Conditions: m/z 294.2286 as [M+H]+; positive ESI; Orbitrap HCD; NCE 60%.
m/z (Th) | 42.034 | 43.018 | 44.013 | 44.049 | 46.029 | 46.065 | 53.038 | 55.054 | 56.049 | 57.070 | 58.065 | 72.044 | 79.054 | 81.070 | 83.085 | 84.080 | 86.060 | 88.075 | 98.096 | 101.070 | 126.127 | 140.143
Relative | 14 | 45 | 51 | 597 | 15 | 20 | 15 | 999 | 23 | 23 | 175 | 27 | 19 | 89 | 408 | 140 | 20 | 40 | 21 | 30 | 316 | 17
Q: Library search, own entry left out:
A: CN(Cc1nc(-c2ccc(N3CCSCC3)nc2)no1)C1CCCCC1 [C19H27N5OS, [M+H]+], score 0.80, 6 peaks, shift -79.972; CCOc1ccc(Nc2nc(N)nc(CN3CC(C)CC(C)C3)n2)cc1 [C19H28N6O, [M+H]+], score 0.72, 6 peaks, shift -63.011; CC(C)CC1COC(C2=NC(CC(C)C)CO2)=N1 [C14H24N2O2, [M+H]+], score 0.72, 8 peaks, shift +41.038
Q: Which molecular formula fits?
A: C15H27N5O
Q: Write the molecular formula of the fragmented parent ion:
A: C15H28N5O+
Q: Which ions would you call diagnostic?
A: 57.070 = butyl cation
Q: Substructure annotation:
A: amide
Q: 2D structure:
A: CCN(C(=O)Cn1nnnc1C(C)(C)C)C1CCCCC1
